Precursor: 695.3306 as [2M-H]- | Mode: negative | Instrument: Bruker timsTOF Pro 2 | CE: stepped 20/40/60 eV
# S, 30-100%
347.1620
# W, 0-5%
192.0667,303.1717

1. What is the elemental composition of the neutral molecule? C18H24N2O5
2. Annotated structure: CC(C(=O)Nc1ccc2c(c1)OCCCO2)N1CCC(C(=O)O)CC1
3. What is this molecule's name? 1-{1-[(3,4-dihydro-2H-1,5-benzodioxepin-7-yl)carbamoyl]ethyl}piperidine-4-carboxylic acid
